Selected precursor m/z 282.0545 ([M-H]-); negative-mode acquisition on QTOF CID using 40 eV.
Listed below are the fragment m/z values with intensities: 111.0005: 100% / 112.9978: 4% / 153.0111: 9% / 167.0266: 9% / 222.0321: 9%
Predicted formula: C13H14ClNO4
Which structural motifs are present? ester; amide; methoxy; benzene ring; aryl chloride
Annotated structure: COC(=O)C1(NC(=O)c2ccc(Cl)cc2)CCOC1
